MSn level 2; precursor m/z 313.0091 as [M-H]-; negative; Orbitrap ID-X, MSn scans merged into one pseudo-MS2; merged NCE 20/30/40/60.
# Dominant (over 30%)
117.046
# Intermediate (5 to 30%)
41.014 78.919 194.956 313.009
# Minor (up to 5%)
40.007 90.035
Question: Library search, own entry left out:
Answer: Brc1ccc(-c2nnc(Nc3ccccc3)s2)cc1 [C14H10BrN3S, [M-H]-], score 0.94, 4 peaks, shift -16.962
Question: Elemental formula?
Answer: C14H11BrN4
Question: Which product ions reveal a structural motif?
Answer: 78.919 = bromide
Question: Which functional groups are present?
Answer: benzene ring, aryl bromide
Question: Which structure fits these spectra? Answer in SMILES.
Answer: Nc1c(-c2ccc(Br)cc2)nnn1-c1ccccc1
Question: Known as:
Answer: 4-(4-bromophenyl)-1-phenyl-1H-1,2,3-triazol-5-amine
